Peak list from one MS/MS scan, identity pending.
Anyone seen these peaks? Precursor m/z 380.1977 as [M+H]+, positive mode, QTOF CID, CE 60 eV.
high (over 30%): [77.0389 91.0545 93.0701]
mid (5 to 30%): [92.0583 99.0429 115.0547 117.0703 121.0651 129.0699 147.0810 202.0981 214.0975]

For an [M+H]+ ion, the uncharged species has mass 380.1977 - 1.0073 = 379.1904 Da.
The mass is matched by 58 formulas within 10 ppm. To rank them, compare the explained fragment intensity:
C19H26FN3O4 -0.8 ppm, 100%
C22H25N3O3 +2.2 ppm, 100%
C16H26N7O2P +4.9 ppm, 100%
C15H22FN9O2 +6.3 ppm, 100%
Result: C22H25N3O3 (+2.2 ppm, RDBE 12). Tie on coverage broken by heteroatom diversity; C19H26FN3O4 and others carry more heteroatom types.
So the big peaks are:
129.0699 C10H9+, loss of C12H17N3O3
121.0651 C8H9O+, loss of C14H17N3O2
93.0701 C7H9+, loss of C15H17N3O3
91.0545 C7H7+, loss of C15H19N3O3; benzyl/tropylium
77.0389 C6H5+, loss of C16H21N3O3; phenyl
Annotated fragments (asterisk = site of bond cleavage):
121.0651 *Cc1ccc(CO)cc1
77.0389 *c1ccccc1
Verdict: 4-ethyl-1-{[4-(hydroxymethyl)phenyl]methyl}-3-[(2S,3S)-3-phenyloxolan-2-yl]-4,5-dihydro-1H-1,2,4-triazol-5-one, formula C22H25N3O3, SMILES CCn1c(C2OCCC2c2ccccc2)nn(Cc2ccc(CO)cc2)c1=O.
